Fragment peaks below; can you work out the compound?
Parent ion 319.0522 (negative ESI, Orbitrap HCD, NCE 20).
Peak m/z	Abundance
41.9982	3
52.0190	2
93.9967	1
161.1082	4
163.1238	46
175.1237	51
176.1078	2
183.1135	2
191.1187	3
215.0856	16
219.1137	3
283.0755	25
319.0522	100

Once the [M-H]- adduct is accounted for, M = 319.0522 + 1.0073 = 320.0595 Da.
Formula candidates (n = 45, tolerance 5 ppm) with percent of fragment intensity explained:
C11H17N2O5PS -0.3 ppm, 82%
C11H19Cl2FO5 +0.4 ppm, 26%
C12H17ClN2O4S -0.9 ppm, 100%
C10H11ClF2N6O2 -1.7 ppm, 29%
C13H18ClFN2S2 +3.4 ppm, 65%
Annotation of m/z 283.0755 as C12H15N2O4S- requires C12H17ClN2O4S; C11H17N2O5PS cannot supply it.
Best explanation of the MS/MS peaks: C12H17ClN2O4S (-0.9 ppm, RDBE 5).
Going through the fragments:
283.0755 C12H15N2O4S-, loss of hydrogen chloride (ClH)
215.0856 C9H15N2O2S-, loss of C3HClO2
Which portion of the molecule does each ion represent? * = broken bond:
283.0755 *c1oc(S(N)(=O)=O)cc1C(=O)N1CCCC(CC)C1
Hence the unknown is CCC1CCCN(C(=O)c2cc(S(N)(=O)=O)oc2Cl)C1, corresponding to C12H17ClN2O4S.
